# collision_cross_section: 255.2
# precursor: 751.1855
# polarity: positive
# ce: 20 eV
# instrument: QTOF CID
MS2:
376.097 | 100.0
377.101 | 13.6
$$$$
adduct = [2M+H]+
formula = C17H17N3O5S
